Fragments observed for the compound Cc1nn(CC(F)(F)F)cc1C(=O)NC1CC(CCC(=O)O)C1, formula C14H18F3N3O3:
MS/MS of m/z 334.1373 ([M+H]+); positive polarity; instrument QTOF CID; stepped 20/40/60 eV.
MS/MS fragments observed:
mz = { 191.043,334.142,135.042,316.122,79.052,81.070,85.067,208.071,151.090,115.038,83.012,103.053,110.021,95.030,79.056,150.014 };
y = { 1.000,0.330,0.082,0.076,0.074,0.073,0.072,0.066,0.061,0.057,0.050,0.042,0.039,0.038,0.036,0.034 };
Collision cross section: 175.3
